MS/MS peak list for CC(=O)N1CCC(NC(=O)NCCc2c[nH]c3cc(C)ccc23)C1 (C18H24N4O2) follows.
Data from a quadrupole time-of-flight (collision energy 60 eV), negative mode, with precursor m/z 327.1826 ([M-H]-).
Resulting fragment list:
130.065 = 351 C9H8N-
143.071 = 23 C5H9N3O2-
144.079 = 58 C5H10N3O2-
144.083 = 199 C10H10N-
156.080 = 284
173.108 = 999 C11H13N2-
174.119 = 63 C11H14N2-
185.034 = 58
Collision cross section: 175.0
